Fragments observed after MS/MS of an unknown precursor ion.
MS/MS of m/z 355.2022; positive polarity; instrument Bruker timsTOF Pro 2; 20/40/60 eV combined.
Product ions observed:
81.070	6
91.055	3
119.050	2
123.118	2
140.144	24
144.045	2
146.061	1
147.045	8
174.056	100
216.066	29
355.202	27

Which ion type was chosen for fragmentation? [M+H]+. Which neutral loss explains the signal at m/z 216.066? C9H17N. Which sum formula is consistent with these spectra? C21H26N2O3. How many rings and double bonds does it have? 10. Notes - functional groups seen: amide, imide, benzene ring, piperidine. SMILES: c12ccc(C)cc1C(=O)N(CCC(=O)N1CCCC3CCCCC31)C2=O.
